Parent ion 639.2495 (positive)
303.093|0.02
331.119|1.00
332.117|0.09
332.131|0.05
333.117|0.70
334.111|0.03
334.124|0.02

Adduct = [2M+Na]+
Formula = C16H21ClN2O2
Instrument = Bruker timsTOF Pro 2
Collision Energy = stepped 20/40/60 eV
Ccs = 248.5
